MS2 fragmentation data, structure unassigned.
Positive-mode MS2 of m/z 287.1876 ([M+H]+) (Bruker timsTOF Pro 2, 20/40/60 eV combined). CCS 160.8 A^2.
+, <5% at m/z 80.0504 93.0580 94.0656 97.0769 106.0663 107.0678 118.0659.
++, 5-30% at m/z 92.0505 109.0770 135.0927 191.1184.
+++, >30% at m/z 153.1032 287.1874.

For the [M+H]+ case the neutral comes to 287.1876 - 1.0073 = 286.1803 Da.
10 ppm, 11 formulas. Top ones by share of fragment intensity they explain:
C13H23FN4O2 -0.6 ppm, 91%
C16H22N4O +3.4 ppm, 98%
C9H19FN10 +8.8 ppm, 98%
While C16H22N4O and C9H19FN10 explain an equal share of the peaks, the assignment goes to C16H22N4O (+3.4 ppm, RDBE 8).
Here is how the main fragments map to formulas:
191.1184 C11H15N2O+, loss of C5H8N2
153.1032 C8H13N2O+, loss of C8H10N2
135.0927 C8H11N2+, loss of C8H12N2O
109.0770 C6H9N2+, loss of C10H14N2O
92.0505 C6H6N+, loss of C10H17N3O
Identified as 2-[(3,5-dimethyl-1H-pyrazol-1-yl)methyl]-4-[(pyridin-2-yl)methyl]morpholine (C16H22N4O); SMILES: Cc1cc(C)n(CC2CN(Cc3ccccn3)CCO2)n1
